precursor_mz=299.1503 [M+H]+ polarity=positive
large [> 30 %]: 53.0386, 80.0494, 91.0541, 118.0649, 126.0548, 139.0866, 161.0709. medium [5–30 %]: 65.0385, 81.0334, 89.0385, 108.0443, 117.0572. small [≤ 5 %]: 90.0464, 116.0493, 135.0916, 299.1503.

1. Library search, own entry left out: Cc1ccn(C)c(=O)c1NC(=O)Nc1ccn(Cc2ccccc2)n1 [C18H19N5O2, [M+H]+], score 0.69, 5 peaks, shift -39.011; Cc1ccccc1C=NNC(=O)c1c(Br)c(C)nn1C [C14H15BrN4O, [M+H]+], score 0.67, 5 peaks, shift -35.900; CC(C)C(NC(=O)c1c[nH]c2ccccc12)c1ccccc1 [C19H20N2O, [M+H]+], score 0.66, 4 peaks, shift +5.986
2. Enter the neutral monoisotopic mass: 298.1430
3. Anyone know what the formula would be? C16H18N4O2
4. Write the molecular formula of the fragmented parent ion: C16H19N4O2+
5. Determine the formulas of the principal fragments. 161.0709 C9H9N2O+; 139.0866 C7H11N2O+; 80.0494 C5H6N+
6. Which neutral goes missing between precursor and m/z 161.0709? C7H10N2O
7. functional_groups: urea, pyridine
8. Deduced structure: CN(Cc1cccc(=O)[nH]1)C(=O)Nc1cccc(C2CC2)n1
9. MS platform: Orbitrap ID-X, MSn scans merged into one pseudo-MS2
10. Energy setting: NCE 15/20/40/60 merged
